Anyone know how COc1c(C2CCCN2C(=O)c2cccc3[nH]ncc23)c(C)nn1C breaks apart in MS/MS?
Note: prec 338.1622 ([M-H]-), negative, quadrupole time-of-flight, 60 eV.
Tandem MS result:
mass|Intensity|label
116.0378|0.86|C7H4N2-
117.0457|0.14|C7H5N2-
130.0547|0.18|C8H6N2-
144.0582|0.07|C8H6N3-
160.0513|0.10|C8H6N3O-
172.0514|1.00|C9H6N3O-
178.1007|0.06|
186.0677|0.03|C10H8N3O-
226.0691|0.03|
Collision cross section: 176.8
